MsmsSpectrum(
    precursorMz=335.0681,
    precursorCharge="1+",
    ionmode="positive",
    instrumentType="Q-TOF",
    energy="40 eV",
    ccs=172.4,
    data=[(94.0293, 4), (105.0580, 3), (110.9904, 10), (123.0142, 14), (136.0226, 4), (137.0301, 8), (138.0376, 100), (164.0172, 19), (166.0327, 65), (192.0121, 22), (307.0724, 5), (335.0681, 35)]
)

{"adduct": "[M+H]+", "neutral_mass": "334.0599", "formula": "C13H13F3N2O3S", "precursor_ion": "C13H14F3N2O3S+", "fragments": "166.0327 C8H8NOS+; 138.0376 C7H8NS+; 110.9904 C5H3OS+", "rdbe": "7", "groups": "amide; alcohol; furan; thiazole; trifluoromethyl", "smiles": "Cc1sc(-c2ccco2)nc1C(=O)NCCC(O)C(F)(F)F"}
